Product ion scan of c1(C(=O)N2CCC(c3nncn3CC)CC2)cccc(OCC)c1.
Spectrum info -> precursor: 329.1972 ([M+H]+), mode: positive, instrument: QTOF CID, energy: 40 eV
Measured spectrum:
77.040 ... 4 C6H5+; 91.055 ... 5 C7H7+; 93.034 ... 3 C6H5O+; 121.030 ... 8 C7H5O2+; 121.066 ... 31 C8H9O+; 149.061 ... 100 C9H9O2+
CCS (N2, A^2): 182.1
